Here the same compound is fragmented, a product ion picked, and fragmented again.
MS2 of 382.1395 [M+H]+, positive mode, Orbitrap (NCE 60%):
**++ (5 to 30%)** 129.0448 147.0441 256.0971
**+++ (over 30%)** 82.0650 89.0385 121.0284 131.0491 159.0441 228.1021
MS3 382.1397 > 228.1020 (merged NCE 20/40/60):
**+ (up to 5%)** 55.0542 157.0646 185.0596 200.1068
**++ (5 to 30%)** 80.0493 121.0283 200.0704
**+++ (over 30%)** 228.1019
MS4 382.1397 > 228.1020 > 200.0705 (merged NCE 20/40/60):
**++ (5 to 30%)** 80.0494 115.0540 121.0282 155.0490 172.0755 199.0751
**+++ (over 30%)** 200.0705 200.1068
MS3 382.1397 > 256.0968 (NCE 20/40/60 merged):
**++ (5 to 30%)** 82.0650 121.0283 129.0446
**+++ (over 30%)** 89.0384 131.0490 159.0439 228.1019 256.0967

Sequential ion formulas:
C20H20N3O5+ -(C6H6N2O3)-> C14H14NO2+ -(C2H4)-> C12H10NO2+
C20H20N3O5+ -(C5H6N2O2)-> C15H14NO3+
Deduce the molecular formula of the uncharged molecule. C20H19N3O5
Can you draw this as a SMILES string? COc1cncc(OC2CCCN(C(=O)c3cc(=O)c4ccccc4o3)C2)n1
